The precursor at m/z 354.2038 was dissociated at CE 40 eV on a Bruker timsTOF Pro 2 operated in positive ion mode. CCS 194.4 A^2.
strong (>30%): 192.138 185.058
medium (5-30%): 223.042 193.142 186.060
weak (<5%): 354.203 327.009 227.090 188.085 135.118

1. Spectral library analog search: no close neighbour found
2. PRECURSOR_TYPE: [M+Na]+
3. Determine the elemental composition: C20H29NO3
4. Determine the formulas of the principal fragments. 188.085 C12H12O2+; 185.058 C10H10NaO2+; 135.118 C10H15+
5. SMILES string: CC(C)c1ccc(C(=O)N2CCCC2C2CCCCC2O)c(O)c1
